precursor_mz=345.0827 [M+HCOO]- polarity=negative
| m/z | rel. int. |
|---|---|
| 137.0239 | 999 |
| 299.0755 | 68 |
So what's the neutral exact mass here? 300.0845. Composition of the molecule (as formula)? C13H16O8. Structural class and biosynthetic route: Shikimates and Phenylpropanoids > Phenolic acids (C6-C1). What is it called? 4-(beta-D-glucosyloxy)benzoic acid. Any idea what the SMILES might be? O=C(O)c1ccc(OC2OC(CO)C(O)C(O)C2O)cc1. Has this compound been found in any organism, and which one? Pinus densiflora, Picea abies, among others. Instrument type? Orbitrap ID-X. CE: NCE 20%.
